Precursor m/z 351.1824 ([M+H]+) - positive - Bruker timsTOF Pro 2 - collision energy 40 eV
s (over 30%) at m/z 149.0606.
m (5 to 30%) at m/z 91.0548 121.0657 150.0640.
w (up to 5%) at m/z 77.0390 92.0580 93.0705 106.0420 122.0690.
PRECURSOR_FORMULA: C20H23N4O2+. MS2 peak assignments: 149.0606 C9H9O2+, 121.0657 C8H9O+, 91.0548 C7H7+. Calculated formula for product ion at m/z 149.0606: C9H9O2+. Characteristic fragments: 77.0390 = phenyl. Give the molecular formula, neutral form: C20H22N4O2. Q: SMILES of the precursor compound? COc1cc(C(=O)N2CCC(c3nnc4ccccn34)CC2)ccc1C. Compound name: 1-(3-methoxy-4-methylbenzoyl)-4-{[1,2,4]triazolo[4,3-a]pyridin-3-yl}piperidine.
